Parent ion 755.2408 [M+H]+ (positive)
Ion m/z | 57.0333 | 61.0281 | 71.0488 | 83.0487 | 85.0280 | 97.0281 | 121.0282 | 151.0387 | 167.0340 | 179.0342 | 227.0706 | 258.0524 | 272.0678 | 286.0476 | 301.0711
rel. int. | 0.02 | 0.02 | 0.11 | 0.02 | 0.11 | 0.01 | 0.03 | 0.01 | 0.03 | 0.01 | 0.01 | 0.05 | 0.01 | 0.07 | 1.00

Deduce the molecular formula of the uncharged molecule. C34H42O19
NP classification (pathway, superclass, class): Shikimates and Phenylpropanoids > Flavonoids > Flavonols
Any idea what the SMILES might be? COc1cc(O)c2c(=O)c(OC3OC(COC4OC(C)C(O)C(O)C4O)C(O)C(O)C3OC3OC(C)C(O)C(O)C3O)c(-c3ccc(O)cc3)oc2c1
Substance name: Oxytroflavoside G
Which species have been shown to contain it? Oxytropis falcata
Which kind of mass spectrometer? Orbitrap ID-X
Energy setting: NCE 60%
